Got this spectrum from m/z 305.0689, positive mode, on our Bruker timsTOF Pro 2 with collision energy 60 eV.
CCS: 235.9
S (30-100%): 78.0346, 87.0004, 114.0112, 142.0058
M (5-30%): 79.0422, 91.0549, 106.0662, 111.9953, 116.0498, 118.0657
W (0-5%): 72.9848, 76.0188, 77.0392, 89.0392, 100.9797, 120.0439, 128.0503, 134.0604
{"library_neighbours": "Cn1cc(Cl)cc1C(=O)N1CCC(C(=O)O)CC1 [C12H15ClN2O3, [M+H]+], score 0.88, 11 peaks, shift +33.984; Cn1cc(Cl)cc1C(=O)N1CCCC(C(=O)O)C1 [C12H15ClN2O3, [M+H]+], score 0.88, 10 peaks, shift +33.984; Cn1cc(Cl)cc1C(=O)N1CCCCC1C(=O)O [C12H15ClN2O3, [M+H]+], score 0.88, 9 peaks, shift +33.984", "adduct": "[M+H]+", "candidate_formulas": "C15H13ClN2O3 (+0.5 ppm), C13H15ClF2N2S (+1.2 ppm), C13H12N4O3S (-4.6 ppm); 68 CHNOPSFCl formulas within 10 ppm", "formula": "C15H13ClN2O3", "fragments": "142.0058 C6H5ClNO+; 116.0498 C8H6N+; 114.0112 C5H5ClN+; 79.0422 C5H5N+; 78.0346 C5H4N+", "diagnostic_ions": "91.0549 = benzyl/tropylium", "rdbe": "10", "smiles": "Cn1cc(Cl)cc1C(=O)N1CC(C(=O)O)c2ccccc21", "name": "1-(4-chloro-1-methyl-1H-pyrrole-2-carbonyl)-2,3-dihydro-1H-indole-3-carboxylic acid"}
